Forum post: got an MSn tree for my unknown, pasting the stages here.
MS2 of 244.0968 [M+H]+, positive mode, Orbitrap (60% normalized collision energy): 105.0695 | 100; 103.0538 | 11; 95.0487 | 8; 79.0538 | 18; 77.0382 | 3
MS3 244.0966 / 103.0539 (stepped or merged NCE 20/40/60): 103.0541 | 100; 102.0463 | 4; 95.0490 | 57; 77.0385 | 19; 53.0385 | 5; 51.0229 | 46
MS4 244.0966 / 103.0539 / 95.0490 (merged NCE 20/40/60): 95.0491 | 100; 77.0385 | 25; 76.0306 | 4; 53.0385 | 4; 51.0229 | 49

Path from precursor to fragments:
C14H14NO3+, minus C6H7NO3 gives C8H7+
1. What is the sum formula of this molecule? C14H13NO3
2. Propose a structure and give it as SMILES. Cc1cccc(Cn2cccc(C(=O)O)c2=O)c1
